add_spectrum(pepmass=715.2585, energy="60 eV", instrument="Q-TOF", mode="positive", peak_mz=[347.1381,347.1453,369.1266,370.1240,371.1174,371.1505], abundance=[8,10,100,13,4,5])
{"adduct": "[2M+Na]+", "neutral_mass": "346.1351", "formula": "C18H22N2O3S"}
